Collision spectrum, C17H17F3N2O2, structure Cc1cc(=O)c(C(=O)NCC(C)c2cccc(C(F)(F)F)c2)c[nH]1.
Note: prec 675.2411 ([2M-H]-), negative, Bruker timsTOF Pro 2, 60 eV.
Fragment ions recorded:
{108.045, 3}
{151.051, 26}
{164.059, 2}
{337.117, 100}
Ion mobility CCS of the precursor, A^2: 261.3
